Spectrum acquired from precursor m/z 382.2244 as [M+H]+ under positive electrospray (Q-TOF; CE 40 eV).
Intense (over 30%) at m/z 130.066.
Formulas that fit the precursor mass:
C21H27N5O2 (+1.7 ppm), C13H31N7O4S (+3.4 ppm), C18H31N5O2S (-7.1 ppm), C15H32ClN5O4 (+7.5 ppm), C21H32FNO2S (+8.8 ppm); 35 CHNOPSFCl formulas within 10 ppm
Elemental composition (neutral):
C21H27N5O2
Note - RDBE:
11
Which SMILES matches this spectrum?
COCCN1C(=O)CC(CNCc2cccc3[nH]ccc23)C1c1cnn(C)c1
